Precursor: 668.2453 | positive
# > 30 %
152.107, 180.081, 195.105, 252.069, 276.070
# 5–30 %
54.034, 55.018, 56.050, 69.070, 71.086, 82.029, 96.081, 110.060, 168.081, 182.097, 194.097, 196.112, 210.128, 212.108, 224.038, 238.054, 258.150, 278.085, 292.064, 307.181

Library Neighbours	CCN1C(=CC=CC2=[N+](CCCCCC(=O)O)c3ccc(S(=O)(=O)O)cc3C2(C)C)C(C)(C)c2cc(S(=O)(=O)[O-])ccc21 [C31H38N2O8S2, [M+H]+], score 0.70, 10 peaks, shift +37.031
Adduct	[M]+
Formula	C34H42N3O7S2+
Fragments	276.070 C14H14NO3S+; 252.069 C12H14NO3S+; 152.107 C9H14NO+
Smiles	CCN1C(=CC=CC2=[N+](CCCCCC(=O)NCC#C)c3ccc(S(=O)(=O)O)cc3C2(C)C)C(C)(C)c2cc(S(=O)(=O)O)ccc21
Name	Cy3-YNE
Instrument	Orbitrap ID-X
Collision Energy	NCE 60%
